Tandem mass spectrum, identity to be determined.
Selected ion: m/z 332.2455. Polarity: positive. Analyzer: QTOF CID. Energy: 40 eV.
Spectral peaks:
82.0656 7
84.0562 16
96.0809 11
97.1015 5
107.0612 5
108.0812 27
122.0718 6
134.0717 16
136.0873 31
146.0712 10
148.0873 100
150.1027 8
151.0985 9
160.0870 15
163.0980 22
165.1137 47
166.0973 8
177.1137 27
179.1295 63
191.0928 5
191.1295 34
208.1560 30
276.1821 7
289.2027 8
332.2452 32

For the [M+H]+ case the neutral comes to 332.2455 - 1.0073 = 331.2382 Da.
Note: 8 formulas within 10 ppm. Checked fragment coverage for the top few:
C16H34N3O2P -1.9 ppm, 52%
C18H29N5O +3.1 ppm, 100%
C17H33NO5 +7.1 ppm, 56%
Assigning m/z 107.0612 as C6H7N2+ works for C18H29N5O; the same peak has no subformula in C17H33NO5.
Consensus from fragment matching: C18H29N5O (+3.1 ppm error, RDBE 7).
Sub-formulas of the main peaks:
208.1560 C10H18N5+, loss of C8H12O
191.1295 C10H15N4+, loss of C8H15NO
179.1295 C9H15N4+, loss of C9H15NO
177.1137 C9H13N4+, loss of C9H17NO
165.1137 C8H13N4+, loss of C10H17NO
148.0873 C8H10N3+, loss of C10H20N2O
136.0873 C7H10N3+, loss of C11H20N2O
Product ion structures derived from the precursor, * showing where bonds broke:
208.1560 *N1CC2(C1)CN(C)CC2c1nnc(C)[nH]1
191.1295 *CC1(C*)CN(C)CC1c1nnc(C)[nH]1
165.1137 *C1(*)CN(C)CC1c1nnc(C)[nH]1
Pretty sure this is Cc1nnc(C2CN(C)CC23CN(C(=O)CC2CC(C)(C)C2)C3)[nH]1 - formula checks out as C18H29N5O.
